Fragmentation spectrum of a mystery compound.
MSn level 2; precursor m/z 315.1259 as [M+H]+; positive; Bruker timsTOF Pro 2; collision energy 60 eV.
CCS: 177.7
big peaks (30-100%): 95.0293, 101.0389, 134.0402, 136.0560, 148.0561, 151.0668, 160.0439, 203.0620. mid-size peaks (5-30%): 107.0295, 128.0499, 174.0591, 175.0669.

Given [M+H]+, one obtains M = 315.1259 - 1.0073 = 314.1186 Da.
45 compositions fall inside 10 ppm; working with C16H15FN4O2 (+2.3 ppm; RDBE 11).
Sub-formulas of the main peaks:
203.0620 C11H8FN2O+, loss of C5H8N2O
175.0669 C10H8FN2+, loss of C6H8N2O2
174.0591 C10H7FN2+, loss of C6H9N2O2
160.0439 C9H5FN2+, loss of C7H11N2O2
95.0293 C6H4F+, loss of C10H12N4O2
Observed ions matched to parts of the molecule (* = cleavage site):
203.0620 *C(=O)c1cnn(-c2ccc(F)cc2)c1C
175.0669 *c1cnn(-c2ccc(F)cc2)c1C
174.0591 *c1cnn(-c2ccc(F)cc2)c1C
160.0439 *c1cnn(-c2ccc(F)cc2)c1*
Hence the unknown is Cc1cnc(CNC(=O)c2cnn(-c3ccc(F)cc3)c2C)o1, corresponding to C16H15FN4O2.
